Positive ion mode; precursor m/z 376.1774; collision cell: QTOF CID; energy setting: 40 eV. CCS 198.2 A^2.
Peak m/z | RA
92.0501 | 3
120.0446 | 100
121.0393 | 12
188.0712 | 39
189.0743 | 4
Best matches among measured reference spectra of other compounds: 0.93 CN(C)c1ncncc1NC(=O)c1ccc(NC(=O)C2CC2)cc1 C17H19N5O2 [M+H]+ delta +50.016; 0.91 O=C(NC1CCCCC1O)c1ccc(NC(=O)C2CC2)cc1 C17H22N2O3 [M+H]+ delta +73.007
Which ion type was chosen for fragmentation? [M+H]+
Monoisotopic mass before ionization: 375.1695
Candidate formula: C21H21N5O2
What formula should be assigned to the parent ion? C21H22N5O2+
functional_groups: amide, benzene ring
Can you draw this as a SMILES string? c1cc(C(=O)Nc2ccccc2-c2nc(CC)n[nH]2)ccc1NC(=O)C1CC1
